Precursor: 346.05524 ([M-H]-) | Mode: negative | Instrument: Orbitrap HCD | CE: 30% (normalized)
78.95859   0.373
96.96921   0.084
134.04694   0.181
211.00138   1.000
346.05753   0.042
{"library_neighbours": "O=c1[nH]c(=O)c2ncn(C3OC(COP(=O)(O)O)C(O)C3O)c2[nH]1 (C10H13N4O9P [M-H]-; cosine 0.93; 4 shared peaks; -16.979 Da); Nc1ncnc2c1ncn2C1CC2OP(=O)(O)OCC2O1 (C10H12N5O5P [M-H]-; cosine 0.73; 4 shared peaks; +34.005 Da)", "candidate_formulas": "C10H14N5O7P (-1.6 ppm), C12H9N7O6 (+3.1 ppm), C10H11F2N7O3S (+3.8 ppm); 53 CHNOPSFCl formulas within 5 ppm", "formula": "C10H14N5O7P", "fragments": "211.00138 C5H8O7P-, 134.04694 C5H4N5-, 96.96921 H2O4P-, 78.95859 O3P-", "diagnostic_ions": "134.04694 = deprotonated adenine; 96.96921 = dihydrogen phosphate; 78.95859 = metaphosphate", "class": "Nucleosides, nucleotides, and analogues > Ribonucleoside 3'-phosphates", "np_class": "Carbohydrates / Nucleosides / Purine nucleos(t)ides", "name": "3'-Adenylic acid", "smiles": "Nc1ncnc2c1ncn2C1OC(CO)C(OP(=O)(O)O)C1O", "reported_from": "Homo sapiens, Escherichia coli"}
